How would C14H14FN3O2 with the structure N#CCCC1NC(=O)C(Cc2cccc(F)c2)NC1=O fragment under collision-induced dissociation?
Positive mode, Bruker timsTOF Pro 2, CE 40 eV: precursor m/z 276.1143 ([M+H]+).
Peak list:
strong (>30%): 83.0608 138.0716
medium (5-30%): 91.0548 109.0450 113.0350 118.0656 121.0456 203.0983
